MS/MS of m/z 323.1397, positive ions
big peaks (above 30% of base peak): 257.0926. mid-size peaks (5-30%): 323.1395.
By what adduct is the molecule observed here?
[M+H-H2O]+
Which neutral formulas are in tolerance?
C19H26ClFS (+0.6 ppm), C19H20N2O4 (+2.0 ppm), C22H19F3 (-2.6 ppm), C14H21ClN6O2 (+4.5 ppm), C9H18F6N6O (-4.8 ppm); 62 CHNOPSFCl formulas within 10 ppm
Formula:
C19H20N2O4
Elucidated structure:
CC(C)c1nc2cc(NC(=O)C3C4C=CC(C4)C3C(=O)O)ccc2o1
Which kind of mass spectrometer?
Bruker timsTOF Pro 2
Which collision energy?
20 eV
Collision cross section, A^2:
181.8
